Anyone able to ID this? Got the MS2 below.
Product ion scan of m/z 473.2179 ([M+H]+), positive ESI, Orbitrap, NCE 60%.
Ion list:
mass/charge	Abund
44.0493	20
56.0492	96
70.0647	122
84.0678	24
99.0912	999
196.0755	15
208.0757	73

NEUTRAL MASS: 472.2111
PRECURSOR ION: C27H29N4O4+
FRAGMENTS: 99.0912 C5H11N2+; 70.0647 C4H8N+; 56.0492 C3H6N+
FORMULA: C27H28N4O4
RDBE: 16
GROUPS: methoxy; tertiary amine; urea; benzene ring; piperazine
SMILES: c1cc(NC(=O)N2CCN(Cc3nc4cc(-c5ccccc5)ccc4o3)CC2)c(OC)cc1OC
